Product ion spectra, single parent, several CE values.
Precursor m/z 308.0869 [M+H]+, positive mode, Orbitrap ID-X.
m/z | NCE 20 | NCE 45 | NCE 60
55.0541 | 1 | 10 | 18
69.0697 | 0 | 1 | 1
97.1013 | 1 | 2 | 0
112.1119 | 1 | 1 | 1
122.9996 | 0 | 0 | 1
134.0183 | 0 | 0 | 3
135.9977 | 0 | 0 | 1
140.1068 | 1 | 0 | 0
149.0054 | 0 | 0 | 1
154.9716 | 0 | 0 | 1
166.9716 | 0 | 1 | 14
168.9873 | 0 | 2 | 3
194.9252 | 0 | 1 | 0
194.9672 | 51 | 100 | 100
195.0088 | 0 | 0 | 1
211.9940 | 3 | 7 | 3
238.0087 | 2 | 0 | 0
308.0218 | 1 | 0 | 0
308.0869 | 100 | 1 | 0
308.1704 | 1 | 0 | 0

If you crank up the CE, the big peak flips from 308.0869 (C16H19ClNOS+) to 194.9672 (C9H4ClOS+).
Give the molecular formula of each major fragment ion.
194.9672 C9H4ClOS+; 166.9716 C8H4ClS+; 55.0541 C4H7+
Formula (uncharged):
C16H18ClNOS
Q: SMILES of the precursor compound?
CC1CCCC(C)N1C(=O)c1sc2ccccc2c1Cl
